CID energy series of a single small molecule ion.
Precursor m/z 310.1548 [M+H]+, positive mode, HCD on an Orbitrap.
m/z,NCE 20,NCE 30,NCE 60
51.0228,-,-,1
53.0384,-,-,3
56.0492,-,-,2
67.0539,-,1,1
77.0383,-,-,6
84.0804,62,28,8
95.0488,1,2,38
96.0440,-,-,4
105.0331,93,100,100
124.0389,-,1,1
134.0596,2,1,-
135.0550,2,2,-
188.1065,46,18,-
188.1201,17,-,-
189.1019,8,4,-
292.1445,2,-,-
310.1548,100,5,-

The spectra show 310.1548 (C18H20N3O2+) as the strongest signal at low energy, with 105.0331 (C7H5O+) taking its place at high energy.
What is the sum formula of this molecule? C18H19N3O2
Can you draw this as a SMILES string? O=C(NC1CCCN(C(=O)c2ccccc2)C1)c1ccccn1
